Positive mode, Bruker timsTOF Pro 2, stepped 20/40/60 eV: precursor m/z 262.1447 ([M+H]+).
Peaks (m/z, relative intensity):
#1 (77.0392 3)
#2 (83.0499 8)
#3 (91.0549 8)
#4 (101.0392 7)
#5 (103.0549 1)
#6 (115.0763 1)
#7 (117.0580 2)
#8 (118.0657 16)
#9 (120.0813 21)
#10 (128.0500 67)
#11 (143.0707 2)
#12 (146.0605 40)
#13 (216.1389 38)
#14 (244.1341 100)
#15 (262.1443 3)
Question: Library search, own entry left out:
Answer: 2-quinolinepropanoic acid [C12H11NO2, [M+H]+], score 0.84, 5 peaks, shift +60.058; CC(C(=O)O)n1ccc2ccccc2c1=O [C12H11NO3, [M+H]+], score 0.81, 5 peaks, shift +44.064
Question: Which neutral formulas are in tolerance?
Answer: C8H19N7OS (+0.9 ppm), C15H19NO3 (+3.6 ppm), C13H16FN5 (-5.9 ppm), C12H23NO3S (-9.3 ppm); 10 CHNOPSFCl formulas within 10 ppm
Question: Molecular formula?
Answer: C15H19NO3
Question: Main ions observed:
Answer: 244.1341 C15H18NO2+, 146.0605 C9H8NO+, 128.0500 C9H6N+
Question: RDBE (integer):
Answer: 7
Question: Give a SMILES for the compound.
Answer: CC(C)(CC(=O)O)CC(=O)N1CCc2ccccc21
